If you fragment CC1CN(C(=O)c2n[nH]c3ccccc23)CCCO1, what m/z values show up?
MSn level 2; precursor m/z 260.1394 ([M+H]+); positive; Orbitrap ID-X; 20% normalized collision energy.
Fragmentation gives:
# Product m/z	Abund	ion
86.0600	3	C4H8NO+
98.0964	30	C6H12N+
116.1070	32	C6H14NO+
135.0802	4
145.0398	28	C8H5N2O+
159.0917	6
163.0503	25
174.0663	5	C9H8N3O+
202.0975	49	C11H12N3O+
203.0815	3	C11H11N2O2+
260.1395	100	C14H18N3O2+
